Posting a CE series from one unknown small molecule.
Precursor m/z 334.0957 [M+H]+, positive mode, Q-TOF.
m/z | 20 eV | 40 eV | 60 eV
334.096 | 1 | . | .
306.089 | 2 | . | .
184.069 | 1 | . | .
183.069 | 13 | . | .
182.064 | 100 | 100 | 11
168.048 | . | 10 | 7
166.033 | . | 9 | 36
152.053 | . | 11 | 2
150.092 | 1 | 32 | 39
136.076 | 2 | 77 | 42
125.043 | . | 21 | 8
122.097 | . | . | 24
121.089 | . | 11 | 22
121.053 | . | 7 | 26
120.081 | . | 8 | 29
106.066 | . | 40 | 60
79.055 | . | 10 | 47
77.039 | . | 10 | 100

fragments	168.048 C8H10NOS+, 166.033 C8H8NOS+, 152.053 C8H10NS+, 150.092 C9H12NO+, 136.076 C8H10NO+, 122.097 C8H12N+, 120.081 C8H10N+, 106.066 C7H8N+
formula	C12H14F3N5OS
smiles	COc1c(C)cnc(CSc2nnnn2CC(F)(F)F)c1C
